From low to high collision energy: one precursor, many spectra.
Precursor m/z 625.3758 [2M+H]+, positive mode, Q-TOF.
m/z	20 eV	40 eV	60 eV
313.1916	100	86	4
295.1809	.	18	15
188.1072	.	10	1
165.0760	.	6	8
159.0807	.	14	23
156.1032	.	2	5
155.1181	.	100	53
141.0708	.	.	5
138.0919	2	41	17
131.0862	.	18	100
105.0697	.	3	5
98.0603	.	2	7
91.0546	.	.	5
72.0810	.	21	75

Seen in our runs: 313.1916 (C19H25N2O2+) tops the low-energy scan, 131.0862 (C10H11+) tops the high-energy scan.
Neutral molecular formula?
C19H24N2O2
What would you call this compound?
N-[(1-cyclopropyl-5-oxopyrrolidin-3-yl)methyl]-4-(4-methylphenyl)but-3-enamide
Give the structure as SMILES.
Cc1ccc(C=CCC(=O)NCC2CC(=O)N(C3CC3)C2)cc1
